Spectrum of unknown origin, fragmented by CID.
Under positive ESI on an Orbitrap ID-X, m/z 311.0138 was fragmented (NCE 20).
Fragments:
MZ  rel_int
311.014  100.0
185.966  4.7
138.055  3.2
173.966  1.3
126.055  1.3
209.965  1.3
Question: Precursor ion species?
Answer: [M+H]+
Question: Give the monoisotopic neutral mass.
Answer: 310.0065
Question: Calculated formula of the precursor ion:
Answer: C11H12BrN4O2+
Question: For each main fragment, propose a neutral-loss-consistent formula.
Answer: 185.966 C5H5BrN3+; 138.055 C7H8NO2+
Question: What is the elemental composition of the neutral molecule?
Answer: C11H11BrN4O2
Question: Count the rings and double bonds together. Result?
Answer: 8
Question: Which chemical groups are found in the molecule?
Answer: imide, pyrrolidine, pyrimidine, aryl bromide
Question: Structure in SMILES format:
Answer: CN1C(=O)C2CN(c3ncc(Br)cn3)CC2C1=O
